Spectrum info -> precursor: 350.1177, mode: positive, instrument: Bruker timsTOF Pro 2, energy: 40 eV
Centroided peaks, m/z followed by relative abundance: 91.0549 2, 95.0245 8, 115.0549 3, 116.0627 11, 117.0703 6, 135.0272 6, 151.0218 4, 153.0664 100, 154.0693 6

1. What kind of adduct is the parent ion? [M+H]+
2. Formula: C16H19N3O4S
3. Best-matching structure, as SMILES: c1ccc2c(c1)C(NC(=O)c1ccn(CCOC)n1)CCS2(=O)=O
